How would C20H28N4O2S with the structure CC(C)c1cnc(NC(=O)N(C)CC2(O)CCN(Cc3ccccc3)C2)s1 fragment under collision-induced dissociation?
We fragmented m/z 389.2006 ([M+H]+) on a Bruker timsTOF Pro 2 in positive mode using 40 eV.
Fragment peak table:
MAJOR	160.113 [C11H14N+]	169.044 [C7H9N2OS+]	221.166 [C13H21N2O+]
MODERATE	91.055 [C7H7+]	190.123 [C12H16NO+]
MINOR	84.081 [C5H10N+]	154.020 [C6H6N2OS+]	172.113 [C12H14N+]
Ion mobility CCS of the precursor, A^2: 192.7
